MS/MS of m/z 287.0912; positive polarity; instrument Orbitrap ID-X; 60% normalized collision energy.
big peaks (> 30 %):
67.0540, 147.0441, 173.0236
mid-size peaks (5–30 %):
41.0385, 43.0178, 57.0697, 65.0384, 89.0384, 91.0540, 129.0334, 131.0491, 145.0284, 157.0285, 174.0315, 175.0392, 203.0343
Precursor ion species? [M+H]+. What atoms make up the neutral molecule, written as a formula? C16H14O5. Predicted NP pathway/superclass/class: Shikimates and Phenylpropanoids > Coumarins. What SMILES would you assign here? CC1(C)OC1COc1c2occc2cc2ccc(=O)oc12. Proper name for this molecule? Heraclenin.
